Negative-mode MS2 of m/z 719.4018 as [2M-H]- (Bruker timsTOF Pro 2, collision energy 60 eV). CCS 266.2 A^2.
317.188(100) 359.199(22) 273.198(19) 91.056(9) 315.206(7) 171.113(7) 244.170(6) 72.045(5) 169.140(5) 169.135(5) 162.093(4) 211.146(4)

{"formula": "C20H28N2O4", "smiles": "CC(=O)N(CC(=O)O)C1CCCN(C(=O)CCCc2ccccc2)CC1"}
